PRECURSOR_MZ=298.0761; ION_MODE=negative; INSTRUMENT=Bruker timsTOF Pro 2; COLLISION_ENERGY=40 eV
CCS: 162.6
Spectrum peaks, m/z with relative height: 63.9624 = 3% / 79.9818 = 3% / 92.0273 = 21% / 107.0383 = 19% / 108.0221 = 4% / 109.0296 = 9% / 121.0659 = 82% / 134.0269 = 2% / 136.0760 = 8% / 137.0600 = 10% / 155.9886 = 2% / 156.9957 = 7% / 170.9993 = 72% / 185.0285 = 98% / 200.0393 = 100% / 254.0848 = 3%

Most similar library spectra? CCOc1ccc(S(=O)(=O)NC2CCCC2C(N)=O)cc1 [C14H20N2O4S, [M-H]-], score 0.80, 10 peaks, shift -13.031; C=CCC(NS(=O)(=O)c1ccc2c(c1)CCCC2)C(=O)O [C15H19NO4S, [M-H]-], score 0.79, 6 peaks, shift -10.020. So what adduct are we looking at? [M-H]-. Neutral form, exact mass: 299.0827. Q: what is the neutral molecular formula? C13H17NO5S. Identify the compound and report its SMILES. CCOc1cccc(S(=O)(=O)NC2CC(C(=O)O)C2)c1.
